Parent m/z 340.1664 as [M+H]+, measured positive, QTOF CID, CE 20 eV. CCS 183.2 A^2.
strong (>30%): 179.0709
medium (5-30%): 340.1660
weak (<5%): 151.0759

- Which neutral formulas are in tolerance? C19H21N3O3 (+2.5 ppm), C11H22F5N3O3 (+2.9 ppm), C7H21F4N9S (+4.3 ppm), C17H18FN7 (-4.9 ppm); 44 CHNOPSFCl formulas within 10 ppm
- State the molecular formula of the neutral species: C19H21N3O3
- Assign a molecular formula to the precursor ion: C19H22N3O3+
- Present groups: amide, methoxy, nitrile, benzene ring, pyridine
- Common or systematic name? N-(2-cyanoethyl)-3,5-dimethoxy-4-methyl-N-[(pyridin-2-yl)methyl]benzamide
- Molecular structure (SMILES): COc1cc(C(=O)N(CCC#N)Cc2ccccn2)cc(OC)c1C
